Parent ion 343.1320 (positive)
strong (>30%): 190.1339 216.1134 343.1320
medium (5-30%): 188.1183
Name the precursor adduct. [M+H]+
Neutral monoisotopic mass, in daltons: 342.1247
Which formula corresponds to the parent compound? C18H19ClN4O
Looking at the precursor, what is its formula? C18H20ClN4O+
Write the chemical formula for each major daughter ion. 216.1134 C12H14N3O+, 190.1339 C11H16N3+, 188.1183 C11H14N3+
Structure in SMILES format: O=C(Nc1ccccc1Cl)N1CCC2CN(c3ccccn3)CC21
Chemical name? N-(2-chlorophenyl)-5-(pyridin-2-yl)-octahydropyrrolo[3,4-b]pyrrole-1-carboxamide
Instrument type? Orbitrap ID-X
CE: NCE 20%
